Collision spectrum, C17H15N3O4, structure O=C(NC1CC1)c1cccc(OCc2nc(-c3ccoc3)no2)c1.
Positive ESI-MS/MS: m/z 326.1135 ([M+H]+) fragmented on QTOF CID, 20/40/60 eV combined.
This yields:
76.031, 2 "C6H4+";
77.039, 3 "C6H5+";
94.029, 5;
105.034, 2 "C7H5O+";
121.040, 33 "C6H5N2O+";
130.065, 3 "C9H8N+";
132.045, 2 "C8H6NO+";
155.061, 5;
156.069, 3;
157.077, 4;
184.064, 3;
185.072, 8;
213.067, 7 "C12H9N2O2+";
269.057, 100 "C14H9N2O4+"
CCS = 173.7
